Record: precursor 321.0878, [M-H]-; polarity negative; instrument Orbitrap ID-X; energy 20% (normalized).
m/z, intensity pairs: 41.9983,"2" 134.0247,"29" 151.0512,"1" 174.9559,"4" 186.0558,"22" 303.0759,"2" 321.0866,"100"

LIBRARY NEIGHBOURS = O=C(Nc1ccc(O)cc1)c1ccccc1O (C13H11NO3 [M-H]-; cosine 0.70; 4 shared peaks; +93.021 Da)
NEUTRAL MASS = 322.0954
CANDIDATE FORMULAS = C18H14N2O4 (-0.9 ppm), C10H16ClFN6O3 (-1.8 ppm), C8H20F2N4O3S2 (+1.8 ppm); 33 CHNOPSFCl formulas within 5 ppm
FORMULA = C18H14N2O4
PRECURSOR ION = C18H13N2O4-
FRAGMENTS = 186.0558 C11H8NO2-, 134.0247 C7H4NO2-
CLASS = Benzenoids > Naphthalenes > Naphthalenecarboxylic acids and derivatives
GROUPS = amide; phenol; benzene ring
NAME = Dynasore
SMILES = O=C(NN=Cc1ccc(O)c(O)c1)c1cc2ccccc2cc1O
